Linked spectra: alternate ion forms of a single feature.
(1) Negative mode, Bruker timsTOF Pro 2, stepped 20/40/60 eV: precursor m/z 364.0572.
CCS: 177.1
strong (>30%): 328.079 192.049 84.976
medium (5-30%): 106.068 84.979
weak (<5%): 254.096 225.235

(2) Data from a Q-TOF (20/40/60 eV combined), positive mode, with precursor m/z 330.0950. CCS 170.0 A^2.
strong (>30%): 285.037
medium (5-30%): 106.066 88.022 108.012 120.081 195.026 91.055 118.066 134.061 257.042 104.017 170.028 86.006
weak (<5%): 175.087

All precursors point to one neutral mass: 329.0878 from 364.0572 as [M+Cl]-, 329.0877 from 330.0950 as [M+H]+.
- Which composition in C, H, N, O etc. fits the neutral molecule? C13H19N3O3S2
- Annotate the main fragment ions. from the [M+H]+ precursor, 285.037 C11H13N2O3S2+; 120.081 C8H10N+; 108.012 C2H6NO2S+; 106.066 C7H8N+; 88.022 C3H6NS+
- Assigned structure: c1(C)ccccc1NC(=O)C1CSCN1S(=O)(=O)N(C)C
